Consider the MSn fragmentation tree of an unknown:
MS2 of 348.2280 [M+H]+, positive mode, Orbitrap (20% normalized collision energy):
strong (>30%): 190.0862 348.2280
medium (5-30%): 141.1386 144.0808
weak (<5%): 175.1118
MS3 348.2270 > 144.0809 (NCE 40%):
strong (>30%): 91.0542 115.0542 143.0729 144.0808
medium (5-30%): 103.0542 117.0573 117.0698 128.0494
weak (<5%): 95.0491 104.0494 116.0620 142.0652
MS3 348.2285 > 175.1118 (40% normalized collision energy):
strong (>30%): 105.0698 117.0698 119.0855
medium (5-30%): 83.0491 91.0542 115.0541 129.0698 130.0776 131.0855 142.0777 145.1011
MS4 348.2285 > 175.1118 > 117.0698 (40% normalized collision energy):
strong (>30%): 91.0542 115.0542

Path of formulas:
C19H30N3O3+ -(C9H20N2O3)-> C10H10N+
Formula	C19H29N3O3
Smiles	CC(C)(O)CN1CCN(C(=O)c2ccccc2N2CCOCC2)CC1
